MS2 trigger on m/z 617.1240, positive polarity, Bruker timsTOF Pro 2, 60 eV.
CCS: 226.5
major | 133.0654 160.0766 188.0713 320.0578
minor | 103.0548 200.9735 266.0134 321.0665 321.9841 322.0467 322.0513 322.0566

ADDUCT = [2M+Na]+
FORMULA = C13H15NO5S
SMILES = COc1ccc(-c2nc(CS(=O)(=O)CCO)co2)cc1
